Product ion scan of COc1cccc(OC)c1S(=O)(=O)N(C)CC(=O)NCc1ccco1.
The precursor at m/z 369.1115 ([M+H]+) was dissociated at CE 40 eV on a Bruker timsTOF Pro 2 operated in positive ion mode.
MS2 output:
77.040 9
81.034 100
92.027 3
94.042 2
107.013 2
107.050 14
109.066 5
113.006 4
122.038 6
123.023 4
125.060 3
141.002 11
153.056 9
171.012 7
201.023 14
CCS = 182.3
